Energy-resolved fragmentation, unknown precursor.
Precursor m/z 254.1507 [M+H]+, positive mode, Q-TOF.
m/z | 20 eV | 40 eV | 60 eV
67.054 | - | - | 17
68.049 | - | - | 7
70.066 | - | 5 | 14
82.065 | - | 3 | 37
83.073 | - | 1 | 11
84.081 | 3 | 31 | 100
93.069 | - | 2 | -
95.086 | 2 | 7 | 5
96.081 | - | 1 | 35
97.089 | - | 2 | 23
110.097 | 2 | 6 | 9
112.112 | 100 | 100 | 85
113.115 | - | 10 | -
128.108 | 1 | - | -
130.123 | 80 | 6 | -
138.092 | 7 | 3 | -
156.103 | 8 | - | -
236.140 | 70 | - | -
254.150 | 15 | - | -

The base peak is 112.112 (C7H14N+) when the collision energy is low and 84.081 (C5H10N+) when it is high.
FRAGMENTS	236.140 C12H18N3O2+; 130.123 C7H16NO+; 112.112 C7H14N+; 97.089 C6H11N+; 96.081 C6H10N+; 84.081 C5H10N+; 83.073 C5H9N+; 82.065 C5H8N+
FORMULA	C12H19N3O3
SMILES	Cc1nocc1NC(=O)N1CCCCC1C(C)O
